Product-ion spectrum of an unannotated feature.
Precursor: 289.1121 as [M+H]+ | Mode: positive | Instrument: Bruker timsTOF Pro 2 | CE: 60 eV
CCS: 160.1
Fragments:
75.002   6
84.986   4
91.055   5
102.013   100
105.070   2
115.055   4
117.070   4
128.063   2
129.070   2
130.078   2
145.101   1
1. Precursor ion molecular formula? C14H17N4OS+
2. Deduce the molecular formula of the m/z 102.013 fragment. C2H4N3S+
3. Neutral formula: C14H16N4OS
4. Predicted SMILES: C(=O)(NCC1CCCc2ccccc21)Nc1nncs1
